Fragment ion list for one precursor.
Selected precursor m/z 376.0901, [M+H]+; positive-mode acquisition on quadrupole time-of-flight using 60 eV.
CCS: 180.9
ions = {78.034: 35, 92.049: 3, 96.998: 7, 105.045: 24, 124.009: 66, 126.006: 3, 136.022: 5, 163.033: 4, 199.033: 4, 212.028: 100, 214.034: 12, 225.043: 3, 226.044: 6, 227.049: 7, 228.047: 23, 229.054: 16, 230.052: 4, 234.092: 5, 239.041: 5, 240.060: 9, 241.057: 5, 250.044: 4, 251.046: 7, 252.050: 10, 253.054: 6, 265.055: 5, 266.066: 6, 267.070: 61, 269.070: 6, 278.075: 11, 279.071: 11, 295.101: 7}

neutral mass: 375.0824
precursor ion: C16H18N5O2S2+
fragments: 295.101 C16H15N4S+; 279.071 C15H11N4S+; 278.075 C16H12N3S+; 267.070 C14H11N4S+; 229.054 C11H9N4S+; 212.028 C11H6N3S+; 96.998 C4H3NS+; 78.034 C5H4N+
formula: C16H17N5O2S2
rdbe: 11
groups: aniline nitrogen; sulfonamide; pyridine; thiophene; pyrimidine
smiles: NS(=O)(=O)C1(CNc2nc(-c3ccccn3)nc3sccc23)CCC1
name: 1-({[2-(pyridin-2-yl)thieno[2,3-d]pyrimidin-4-yl]amino}methyl)cyclobutane-1-sulfonamide
